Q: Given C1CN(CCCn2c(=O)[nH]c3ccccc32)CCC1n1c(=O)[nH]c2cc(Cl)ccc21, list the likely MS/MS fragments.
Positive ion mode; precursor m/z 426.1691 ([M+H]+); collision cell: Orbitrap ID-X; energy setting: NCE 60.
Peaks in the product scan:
**S (above 30% of base peak)** 147.0551 [C8H7N2O+],175.0867 [C10H11N2O+]
**M (5-30%)** 119.0601 [C7H7N2+]
